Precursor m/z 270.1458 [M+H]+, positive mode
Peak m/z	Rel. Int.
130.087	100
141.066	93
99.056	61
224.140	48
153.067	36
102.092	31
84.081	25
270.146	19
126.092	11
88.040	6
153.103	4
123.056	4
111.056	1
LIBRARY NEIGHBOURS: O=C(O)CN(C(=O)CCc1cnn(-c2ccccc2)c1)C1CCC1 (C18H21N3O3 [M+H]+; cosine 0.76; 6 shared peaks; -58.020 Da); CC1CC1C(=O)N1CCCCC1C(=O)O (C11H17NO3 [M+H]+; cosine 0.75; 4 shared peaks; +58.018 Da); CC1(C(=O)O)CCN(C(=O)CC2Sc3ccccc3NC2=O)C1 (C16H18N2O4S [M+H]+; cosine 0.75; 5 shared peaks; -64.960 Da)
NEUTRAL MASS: 269.1376
CANDIDATE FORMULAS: C15H18F3N (-2.3 ppm), C12H19N3O4 (+3.6 ppm), C10H21F2N3OS (+4.4 ppm), C7H20ClN7O2 (+6.8 ppm), C9H23N3O4S (-8.9 ppm); 16 CHNOPSFCl formulas within 10 ppm
FORMULA: C12H19N3O4
FRAGMENTS: 141.066 C6H9N2O2+; 130.087 C6H12NO2+; 99.056 C4H7N2O+
SMILES: C(=O)(O)C(CCC)NCCC(=O)Nc1cc(C)on1
INSTRUMENT: Bruker timsTOF Pro 2
COLLISION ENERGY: 20 eV
CCS: 165.8
